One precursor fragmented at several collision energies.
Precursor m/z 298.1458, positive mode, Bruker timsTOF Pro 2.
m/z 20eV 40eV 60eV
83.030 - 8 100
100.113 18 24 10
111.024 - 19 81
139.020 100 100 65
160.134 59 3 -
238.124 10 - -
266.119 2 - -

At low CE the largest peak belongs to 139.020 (C7H4FO2+); by high CE, 83.030 (C5H4F+) is largest.
Precursor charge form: [M+H]+
Fragment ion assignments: 160.134 C8H18NO2+; 139.020 C7H4FO2+; 111.024 C6H4FO+; 100.113 C6H14N+; 83.030 C5H4F+
Predicted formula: C15H20FNO4
SMILES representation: COC(=O)C(CC(C)C)N(C)C(=O)c1ccc(O)c(F)c1
